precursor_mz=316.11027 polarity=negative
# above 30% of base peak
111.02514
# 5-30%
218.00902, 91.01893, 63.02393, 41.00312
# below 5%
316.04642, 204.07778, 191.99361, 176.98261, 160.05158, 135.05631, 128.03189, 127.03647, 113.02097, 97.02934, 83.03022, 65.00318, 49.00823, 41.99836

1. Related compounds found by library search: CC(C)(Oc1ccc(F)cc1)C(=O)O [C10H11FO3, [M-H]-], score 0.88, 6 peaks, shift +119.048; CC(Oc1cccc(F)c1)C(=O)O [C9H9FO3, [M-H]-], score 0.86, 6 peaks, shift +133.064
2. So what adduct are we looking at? [M-H]-
3. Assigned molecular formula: C16H16FN3O3
4. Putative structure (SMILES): C(N)(=O)c1cccc(NC(=O)NCCOc2ccc(F)cc2)c1
5. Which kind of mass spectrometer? Orbitrap ID-X, MSn scans merged into one pseudo-MS2
6. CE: NCE 20/30/40/60 merged
